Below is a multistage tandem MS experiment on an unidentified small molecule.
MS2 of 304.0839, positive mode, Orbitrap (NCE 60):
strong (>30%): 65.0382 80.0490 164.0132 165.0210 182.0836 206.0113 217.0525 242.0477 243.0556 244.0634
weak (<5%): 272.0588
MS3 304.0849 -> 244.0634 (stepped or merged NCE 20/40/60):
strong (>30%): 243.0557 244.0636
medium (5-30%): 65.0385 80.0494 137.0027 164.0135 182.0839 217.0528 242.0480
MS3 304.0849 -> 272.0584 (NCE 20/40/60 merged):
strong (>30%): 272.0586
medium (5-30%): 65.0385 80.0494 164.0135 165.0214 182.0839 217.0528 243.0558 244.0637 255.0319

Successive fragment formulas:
C15H15ClN3O2+ -(C2H4O2)-> C13H11ClN3+
C15H15ClN3O2+ -(CH4O)-> C14H11ClN3O+
ADDUCT	[M+H]+
FORMULA	C15H14ClN3O2
SMILES	c12cc(Cl)ccc1ncnc2NCC(OC)c1ccco1
